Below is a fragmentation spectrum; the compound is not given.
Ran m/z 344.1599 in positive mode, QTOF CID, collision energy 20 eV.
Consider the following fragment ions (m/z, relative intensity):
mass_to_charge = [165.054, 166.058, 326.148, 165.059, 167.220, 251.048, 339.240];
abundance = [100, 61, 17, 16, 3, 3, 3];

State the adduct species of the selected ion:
[M+H]+
Formula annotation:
C18H21N3O4
Best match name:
5-{[(1-cyclopentyl-1H-pyrazol-3-yl)formamido]methyl}-2-methoxybenzoic acid
Resolved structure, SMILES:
OC(=O)c1cc(CNC(=O)c2ccn(C3CCCC3)n2)ccc1OC
